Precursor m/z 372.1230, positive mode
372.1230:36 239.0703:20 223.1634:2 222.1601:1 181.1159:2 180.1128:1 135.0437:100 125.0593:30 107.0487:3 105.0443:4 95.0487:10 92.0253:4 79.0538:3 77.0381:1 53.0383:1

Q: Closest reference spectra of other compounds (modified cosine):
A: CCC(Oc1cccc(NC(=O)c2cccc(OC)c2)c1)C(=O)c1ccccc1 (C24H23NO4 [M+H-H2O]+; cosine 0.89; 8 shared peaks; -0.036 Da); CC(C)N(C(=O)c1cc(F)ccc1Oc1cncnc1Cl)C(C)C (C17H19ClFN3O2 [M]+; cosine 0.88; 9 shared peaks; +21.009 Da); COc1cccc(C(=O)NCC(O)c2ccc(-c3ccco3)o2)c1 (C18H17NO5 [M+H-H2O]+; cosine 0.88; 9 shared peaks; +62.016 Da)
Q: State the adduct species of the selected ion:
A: [M+H]+
Q: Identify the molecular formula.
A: C23H17NO4
Q: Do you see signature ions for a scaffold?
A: 135.0437 = methylenedioxybenzyl or methoxybenzoyl
Q: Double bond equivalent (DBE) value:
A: 16
Q: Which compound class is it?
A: Isoflavonoids
Q: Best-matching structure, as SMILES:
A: COc1cccc(C(=O)Nc2oc3ccccc3c(=O)c2-c2ccccc2)c1
Q: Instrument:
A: Orbitrap ID-X
Q: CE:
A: NCE 20/30/60 merged
